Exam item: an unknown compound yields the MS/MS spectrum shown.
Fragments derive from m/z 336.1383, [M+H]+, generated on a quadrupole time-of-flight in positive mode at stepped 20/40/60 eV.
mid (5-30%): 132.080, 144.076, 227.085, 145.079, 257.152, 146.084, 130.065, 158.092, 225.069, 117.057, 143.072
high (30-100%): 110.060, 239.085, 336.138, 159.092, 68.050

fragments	239.085 C11H15N2O2S+; 159.092 C10H11N2+; 132.080 C9H10N+; 110.060 C6H8NO+; 68.050 C4H6N+
formula	C16H21N3O3S
smiles	Cc1noc(C)c1CNc1cccc2c1CCN(S(C)(=O)=O)C2
